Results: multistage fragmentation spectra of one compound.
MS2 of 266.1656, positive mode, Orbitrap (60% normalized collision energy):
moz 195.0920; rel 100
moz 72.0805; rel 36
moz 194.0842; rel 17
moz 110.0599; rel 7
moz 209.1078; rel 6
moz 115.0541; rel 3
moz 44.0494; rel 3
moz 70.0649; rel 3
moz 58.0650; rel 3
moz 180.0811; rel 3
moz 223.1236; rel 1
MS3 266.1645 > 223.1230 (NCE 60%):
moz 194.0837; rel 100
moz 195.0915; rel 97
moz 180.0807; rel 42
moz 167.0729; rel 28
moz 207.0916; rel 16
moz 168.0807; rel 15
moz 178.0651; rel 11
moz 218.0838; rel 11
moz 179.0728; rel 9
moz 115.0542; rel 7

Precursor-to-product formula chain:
C17H20N3+ -(C2H5N)-> C15H15N2+
ADDUCT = [M+H]+
FORMULA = C17H19N3
CLASS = Organoheterocyclic compounds > Piperazinoazepines
SMILES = CN1CCN2c3ncccc3Cc3ccccc3C2C1
NAME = mirtazapine
